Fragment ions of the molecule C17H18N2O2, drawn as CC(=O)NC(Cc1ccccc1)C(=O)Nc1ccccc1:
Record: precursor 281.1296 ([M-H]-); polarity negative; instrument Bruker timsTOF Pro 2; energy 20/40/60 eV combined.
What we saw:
LARGE (over 30%): 222.093 | MEDIUM (5 to 30%): 92.050, 103.054, 188.070, 194.099, 223.091, 239.118, 281.126
